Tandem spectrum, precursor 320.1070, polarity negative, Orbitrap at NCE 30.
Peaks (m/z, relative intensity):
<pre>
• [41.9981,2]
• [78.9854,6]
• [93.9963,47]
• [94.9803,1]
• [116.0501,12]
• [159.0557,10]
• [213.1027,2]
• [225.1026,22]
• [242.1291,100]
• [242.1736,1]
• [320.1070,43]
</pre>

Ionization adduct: [M-H]-. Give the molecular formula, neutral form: C15H19N3O3S. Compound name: N-(1-methanesulfonylpiperidin-3-yl)-1H-indole-2-carboxamide. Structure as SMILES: CS(=O)(=O)N1CCCC(NC(=O)c2cc3ccccc3[nH]2)C1.
